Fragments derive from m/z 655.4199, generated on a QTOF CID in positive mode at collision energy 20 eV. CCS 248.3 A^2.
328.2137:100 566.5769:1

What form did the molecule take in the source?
[2M+H]+
exact_mass_neutral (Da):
327.2059
State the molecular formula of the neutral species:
C18H25N5O
Report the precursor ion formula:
C36H51N10O2+
